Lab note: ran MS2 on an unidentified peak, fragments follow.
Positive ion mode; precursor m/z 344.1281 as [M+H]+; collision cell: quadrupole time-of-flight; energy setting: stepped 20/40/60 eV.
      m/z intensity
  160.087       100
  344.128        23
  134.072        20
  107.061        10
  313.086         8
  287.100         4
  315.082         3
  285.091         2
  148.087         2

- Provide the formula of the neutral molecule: C17H18ClN5O
- Identity: 5-chloro-2-[({5,7-dimethylimidazo[1,2-a]pyrimidin-2-yl}methyl)amino]-N-methylbenzamide
- Structural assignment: CNC(=O)c1cc(Cl)ccc1NCc1cn2c(C)cc(C)nc2n1
